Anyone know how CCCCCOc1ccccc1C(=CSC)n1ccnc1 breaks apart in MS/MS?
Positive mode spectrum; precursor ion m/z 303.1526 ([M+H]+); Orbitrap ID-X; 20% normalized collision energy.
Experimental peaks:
m_z: [41.0385,43.0542,61.0105,69.0445,71.0853,131.0489,137.0417,145.0644,165.0365,187.1114,303.1520]
I: [2,2,17,100,9,2,20,3,75,12,55]
ann: ["C3H5+","C3H7+",null,"C3H5N2+","C5H11+","C9H7O+","C8H9S+","C10H9O+","C9H9OS+","C13H15O+","C17H23N2OS+"]
